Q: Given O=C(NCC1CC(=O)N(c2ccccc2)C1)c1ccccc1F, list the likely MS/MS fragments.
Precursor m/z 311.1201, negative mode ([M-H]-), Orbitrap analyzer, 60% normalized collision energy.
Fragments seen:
41.9980 -> 43 = CNO-
75.0234 -> 55 = C6H3-
95.0296 -> 100 = C6H4F-
183.0113 -> 26
